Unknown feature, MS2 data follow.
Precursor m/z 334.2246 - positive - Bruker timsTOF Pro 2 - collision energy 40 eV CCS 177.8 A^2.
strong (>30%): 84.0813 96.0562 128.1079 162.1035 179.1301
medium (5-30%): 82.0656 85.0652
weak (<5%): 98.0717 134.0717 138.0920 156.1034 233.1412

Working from [M+H]+: M = 334.2246 - 1.0073 = 333.2173 Da.
Formula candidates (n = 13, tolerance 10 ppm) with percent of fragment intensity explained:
C14H28FN5O3 -0.9 ppm, 99%
C15H32N3O3P -2.4 ppm, 99%
C17H27N5O2 +2.5 ppm, 100%
The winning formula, C17H27N5O2, shows a +2.5 ppm deviation and RDBE 7.
Product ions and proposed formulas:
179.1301 C9H15N4+, loss of C8H13NO2
162.1035 C9H12N3+, loss of C8H16N2O2
128.1079 C7H14NO+, loss of C10H14N4O
96.0562 C4H6N3+, loss of C13H22N2O2
85.0652 C5H9O+, loss of C12H19N5O
84.0813 C5H10N+, loss of C12H18N4O2; tetrahydropyridinium (piperidine type)
82.0656 C5H8N+, loss of C12H20N4O2
Parts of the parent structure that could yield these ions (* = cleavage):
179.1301 *N1CCC(Nc2cccnn2)CC1
162.1035 *CCC(CC*)Nc1cccnn1
128.1079 *C(C)NC(=O)C(C)(C)C
96.0562 *Nc1cccnn1
Structure: N1(C(=O)C(C)NC(=O)C(C)(C)C)CCC(Nc2cccnn2)CC1 (C17H27N5O2).
